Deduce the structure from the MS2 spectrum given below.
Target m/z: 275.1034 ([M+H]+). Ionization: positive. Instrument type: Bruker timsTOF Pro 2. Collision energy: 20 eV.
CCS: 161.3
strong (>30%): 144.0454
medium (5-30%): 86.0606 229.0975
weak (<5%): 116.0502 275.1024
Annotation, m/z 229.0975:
C13H13N2O2+
Which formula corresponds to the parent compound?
C14H14N2O4
Determine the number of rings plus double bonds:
9
Identify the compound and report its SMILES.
N#CCc1cccc(C(=O)N2CCOCC2C(=O)O)c1
